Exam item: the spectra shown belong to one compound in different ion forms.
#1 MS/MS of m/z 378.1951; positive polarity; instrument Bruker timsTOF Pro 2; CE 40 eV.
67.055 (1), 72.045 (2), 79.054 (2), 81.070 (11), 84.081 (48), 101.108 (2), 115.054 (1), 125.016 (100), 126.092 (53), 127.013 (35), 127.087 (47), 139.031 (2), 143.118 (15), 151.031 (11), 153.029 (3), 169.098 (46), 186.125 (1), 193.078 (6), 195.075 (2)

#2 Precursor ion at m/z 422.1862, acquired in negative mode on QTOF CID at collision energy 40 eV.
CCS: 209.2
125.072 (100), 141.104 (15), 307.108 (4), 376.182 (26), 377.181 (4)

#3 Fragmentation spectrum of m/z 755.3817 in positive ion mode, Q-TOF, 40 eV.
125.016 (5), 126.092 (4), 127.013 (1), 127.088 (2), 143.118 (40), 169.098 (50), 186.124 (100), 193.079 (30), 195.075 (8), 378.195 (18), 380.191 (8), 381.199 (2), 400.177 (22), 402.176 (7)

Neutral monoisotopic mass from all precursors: 377.1878 from 378.1951 as [M+H]+; 377.1880 from 422.1862 as [M+HCOO]-; 377.1872 from 755.3817 as [2M+H]+.
1. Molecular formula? C20H28ClN3O2
2. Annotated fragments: from the [2M+H]+ precursor, 378.195 C20H29ClN3O2+, 193.079 C12H14Cl+, 186.124 C8H16N3O2+, 169.098 C8H13N2O2+, 143.118 C7H15N2O+
3. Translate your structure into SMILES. c1cc(Cl)cc(C(NC(=O)NC2CCN(C(C)=O)CC2)C2CCCC2)c1
4. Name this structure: 3-(1-acetylpiperidin-4-yl)-1-[(3-chlorophenyl)(cyclopentyl)methyl]urea
